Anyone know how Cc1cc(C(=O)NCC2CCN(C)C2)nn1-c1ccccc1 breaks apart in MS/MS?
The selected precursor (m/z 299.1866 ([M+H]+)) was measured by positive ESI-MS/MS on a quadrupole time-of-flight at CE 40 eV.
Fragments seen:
96.0811	5	C6H10N+
98.0970	5	C6H12N+
142.0533	6	C9H6N2+
159.0928	4	C10H11N2+
183.0801	3
185.0716	100	C11H9N2O+
187.0874	12	C11H11N2O+
198.1035	4	C12H12N3+
